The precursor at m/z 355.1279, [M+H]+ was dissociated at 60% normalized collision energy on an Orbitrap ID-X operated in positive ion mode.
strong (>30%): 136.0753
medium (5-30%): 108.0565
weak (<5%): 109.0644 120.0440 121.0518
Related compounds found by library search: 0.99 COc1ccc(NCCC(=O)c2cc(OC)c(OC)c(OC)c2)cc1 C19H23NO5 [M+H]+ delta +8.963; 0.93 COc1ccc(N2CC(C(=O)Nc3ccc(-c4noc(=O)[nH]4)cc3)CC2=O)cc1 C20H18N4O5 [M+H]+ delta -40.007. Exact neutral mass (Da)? 354.1216. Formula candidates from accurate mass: C14H18F4N2O4 (+1.0 ppm), C17H20F2N2O2S (-2.1 ppm), C19H18N2O5 (-2.7 ppm); 47 CHNOPSFCl formulas within 5 ppm. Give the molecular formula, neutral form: C19H18N2O5. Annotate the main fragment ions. 136.0753 C8H10NO+; 121.0518 C7H7NO+; 108.0565 C7H8O+. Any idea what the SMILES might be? COc1cccc(N2CC(C(=O)Nc3cccc(C(=O)O)c3)CC2=O)c1.
